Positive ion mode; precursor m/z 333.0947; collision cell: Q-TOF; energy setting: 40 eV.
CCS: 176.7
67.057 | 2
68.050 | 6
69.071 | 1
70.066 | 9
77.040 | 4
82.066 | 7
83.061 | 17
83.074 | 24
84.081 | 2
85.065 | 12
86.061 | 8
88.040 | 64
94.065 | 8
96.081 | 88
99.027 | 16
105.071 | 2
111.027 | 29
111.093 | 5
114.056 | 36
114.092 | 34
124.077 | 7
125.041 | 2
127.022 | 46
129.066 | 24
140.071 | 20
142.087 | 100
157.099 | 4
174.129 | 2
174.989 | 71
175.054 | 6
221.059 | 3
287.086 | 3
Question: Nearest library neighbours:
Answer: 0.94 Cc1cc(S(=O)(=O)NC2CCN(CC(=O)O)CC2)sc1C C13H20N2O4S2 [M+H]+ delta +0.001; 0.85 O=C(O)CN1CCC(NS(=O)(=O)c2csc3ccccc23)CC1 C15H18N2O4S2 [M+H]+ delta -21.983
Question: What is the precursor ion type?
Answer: [M+H]+
Question: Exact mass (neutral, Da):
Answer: 332.0864
Question: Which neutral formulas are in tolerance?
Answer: C14H16N6S2 (-1.1 ppm), C9H8F4N10 (+1.4 ppm), C10H13FN6O6 (-1.9 ppm), C13H20N2O4S2 (+2.9 ppm); 86 CHNOPSFCl formulas within 10 ppm
Question: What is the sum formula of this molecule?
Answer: C13H20N2O4S2
Question: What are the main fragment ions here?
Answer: 174.989 C6H7O2S2+, 142.087 C7H12NO2+, 114.056 C5H8NO2+, 96.081 C6H10N+, 88.040 C3H6NO2+
Question: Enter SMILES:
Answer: Cc1cc(C)c(S(=O)(=O)NC2CCN(CC(=O)O)CC2)s1
Question: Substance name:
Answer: 2-[4-(3,5-dimethylthiophene-2-sulfonamido)piperidin-1-yl]acetic acid
